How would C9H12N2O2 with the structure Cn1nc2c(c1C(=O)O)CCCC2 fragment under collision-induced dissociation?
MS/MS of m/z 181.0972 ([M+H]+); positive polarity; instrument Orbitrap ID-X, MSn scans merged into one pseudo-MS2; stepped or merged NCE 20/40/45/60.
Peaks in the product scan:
41.0386:5 42.0338:9 54.0338:5 55.0416:14 68.0493:5 79.0177:2 83.0602:2 93.0446:2 95.0603:57 113.0708:4 135.0916:4 137.1072:48 139.0501:100 163.0865:3 181.0972:99
